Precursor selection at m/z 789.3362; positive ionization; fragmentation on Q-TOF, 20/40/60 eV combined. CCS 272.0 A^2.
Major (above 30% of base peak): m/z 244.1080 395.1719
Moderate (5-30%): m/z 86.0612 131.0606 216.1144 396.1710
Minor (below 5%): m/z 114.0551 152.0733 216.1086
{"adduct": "[2M+H]+", "formula": "C21H22N4O4", "smiles": "CCN(CC(=O)Nc1ccc2c(c1)OCCO2)C(=O)CNc1ccc(C#N)cc1"}
